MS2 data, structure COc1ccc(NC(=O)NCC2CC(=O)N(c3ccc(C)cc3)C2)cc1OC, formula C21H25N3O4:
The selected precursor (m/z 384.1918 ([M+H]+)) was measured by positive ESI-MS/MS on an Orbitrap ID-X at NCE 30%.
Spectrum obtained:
**tall [30-100%]** 154.086 [C8H12NO2+], 205.133 [C12H17N2O+], 231.113 [C13H15N2O2+]
**medium [5-30%]** 81.033 [C5H5O+], 98.060 [C5H8NO+], 188.107 [C12H14NO+]
**short [0-5%]** 139.062 [C7H9NO2+], 158.096 [C11H12N+]
